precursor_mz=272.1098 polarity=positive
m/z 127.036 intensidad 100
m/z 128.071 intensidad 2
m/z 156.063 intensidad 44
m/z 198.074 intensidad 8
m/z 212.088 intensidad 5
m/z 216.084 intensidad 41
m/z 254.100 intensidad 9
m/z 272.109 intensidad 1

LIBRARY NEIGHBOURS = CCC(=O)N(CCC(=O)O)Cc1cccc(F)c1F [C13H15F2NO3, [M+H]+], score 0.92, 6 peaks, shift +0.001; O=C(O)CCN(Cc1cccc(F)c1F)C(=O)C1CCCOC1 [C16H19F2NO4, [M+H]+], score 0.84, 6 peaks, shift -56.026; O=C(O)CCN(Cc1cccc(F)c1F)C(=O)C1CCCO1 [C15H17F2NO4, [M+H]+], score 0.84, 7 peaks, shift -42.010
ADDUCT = [M+H]+
FORMULA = C13H15F2NO3
PRECURSOR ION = C13H16F2NO3+
SMILES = CCC(=O)N(CCC(=O)O)Cc1ccc(F)c(F)c1
INSTRUMENT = Bruker timsTOF Pro 2
COLLISION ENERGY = 20 eV
CCS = 156.6
